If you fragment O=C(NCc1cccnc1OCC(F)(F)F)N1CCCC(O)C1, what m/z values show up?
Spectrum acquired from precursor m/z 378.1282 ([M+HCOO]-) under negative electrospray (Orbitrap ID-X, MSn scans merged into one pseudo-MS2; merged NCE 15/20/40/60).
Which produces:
<mzs>378.128 332.122 312.116 147.036 44.998</mzs>
<intensities>0.02 0.09 0.02 0.08 1.00</intensities>
<ion>"" "C14H17F3N3O3-" "C14H16F2N3O3-" "" ""</ion>
